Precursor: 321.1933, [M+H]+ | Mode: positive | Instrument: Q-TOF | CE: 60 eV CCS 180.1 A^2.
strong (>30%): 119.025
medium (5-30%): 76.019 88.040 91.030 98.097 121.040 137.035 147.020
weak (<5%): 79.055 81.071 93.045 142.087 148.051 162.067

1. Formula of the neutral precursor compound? C16H24N4O3
2. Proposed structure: CCCOC1CCCN(C(=O)Nc2ccc(C(N)=O)nc2)CC1
